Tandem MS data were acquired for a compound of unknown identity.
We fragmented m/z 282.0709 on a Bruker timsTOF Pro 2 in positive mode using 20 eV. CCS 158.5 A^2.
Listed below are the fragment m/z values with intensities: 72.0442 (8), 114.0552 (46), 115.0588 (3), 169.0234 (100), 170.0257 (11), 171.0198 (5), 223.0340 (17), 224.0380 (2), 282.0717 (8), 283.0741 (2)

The [M+H]+ assignment implies a neutral mass of 282.0709 - 1.0073 = 281.0636 Da.
Accurate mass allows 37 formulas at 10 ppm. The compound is C12H12FN3O2S (+0.7 ppm, 8 rings plus double bonds).
Fragment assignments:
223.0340 C10H8FN2OS+, loss of C2H5NO
169.0234 C7H6FN2S+, loss of C5H7NO2
114.0552 C5H8NO2+, loss of C7H5FN2S
72.0442 C3H6NO+, loss of C9H7FN2OS
Substructure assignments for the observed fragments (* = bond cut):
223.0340 *CCC(=O)Nc1nc2ccc(F)cc2s1
169.0234 *Nc1nc2ccc(F)cc2s1
114.0552 *C(=O)CCNC(C)=O
72.0442 *CNC(C)=O
Structure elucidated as CC(=O)NCCC(=O)Nc1nc2ccc(F)cc2s1; its formula is C12H12FN3O2S.
